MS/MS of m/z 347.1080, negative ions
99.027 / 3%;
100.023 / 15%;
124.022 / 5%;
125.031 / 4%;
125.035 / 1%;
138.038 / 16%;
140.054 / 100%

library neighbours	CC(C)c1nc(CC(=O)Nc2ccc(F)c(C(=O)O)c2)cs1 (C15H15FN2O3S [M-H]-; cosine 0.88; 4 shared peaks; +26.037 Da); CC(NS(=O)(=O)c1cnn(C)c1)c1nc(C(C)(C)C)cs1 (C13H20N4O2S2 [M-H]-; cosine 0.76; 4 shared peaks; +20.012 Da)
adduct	[M-H]-
formula	C17H20N2O4S
smiles	COc1ccc(CNC(=O)Cc2csc(C(C)C)n2)cc1C(=O)O
instrument	Bruker timsTOF Pro 2
collision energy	40 eV
ccs	180.7
